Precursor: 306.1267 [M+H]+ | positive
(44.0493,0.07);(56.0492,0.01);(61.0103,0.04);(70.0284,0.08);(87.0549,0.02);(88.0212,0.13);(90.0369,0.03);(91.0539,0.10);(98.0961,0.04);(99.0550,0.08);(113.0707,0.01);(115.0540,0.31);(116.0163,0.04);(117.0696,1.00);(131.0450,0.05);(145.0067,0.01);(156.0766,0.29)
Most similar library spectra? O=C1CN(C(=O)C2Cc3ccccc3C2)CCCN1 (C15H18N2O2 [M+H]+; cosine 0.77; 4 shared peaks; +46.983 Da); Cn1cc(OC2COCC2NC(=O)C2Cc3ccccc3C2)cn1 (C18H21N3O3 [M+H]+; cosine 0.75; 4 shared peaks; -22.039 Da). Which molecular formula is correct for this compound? C15H19N3O2S. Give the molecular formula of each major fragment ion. 156.0766 C6H10N3O2+; 117.0696 C9H9+; 115.0540 C9H7+. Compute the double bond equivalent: 8. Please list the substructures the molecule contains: imide; urea; thioether; benzene ring. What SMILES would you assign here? c1ccc(C2CCN(C(=O)N3CCNC3=O)CCS2)cc1. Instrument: Orbitrap ID-X. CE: 60% (normalized).
